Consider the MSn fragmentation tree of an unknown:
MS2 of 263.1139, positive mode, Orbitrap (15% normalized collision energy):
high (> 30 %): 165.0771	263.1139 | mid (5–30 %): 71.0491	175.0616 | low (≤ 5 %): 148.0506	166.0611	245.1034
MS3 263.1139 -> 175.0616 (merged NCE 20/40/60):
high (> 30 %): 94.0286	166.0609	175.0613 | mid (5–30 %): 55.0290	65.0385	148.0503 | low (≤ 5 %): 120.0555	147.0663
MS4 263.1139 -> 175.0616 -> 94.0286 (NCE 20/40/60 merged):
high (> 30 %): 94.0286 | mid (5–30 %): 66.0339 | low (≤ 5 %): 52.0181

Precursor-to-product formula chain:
C12H15N4O3+ -(C4H8O2)-> C8H7N4O+ -(C3H3N3)-> C5H4NO+
{"adduct": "[M+H]+", "formula": "C12H14N4O3", "smiles": "O=C(NCc1nc(-c2ccco2)n[nH]1)C1CCCO1"}
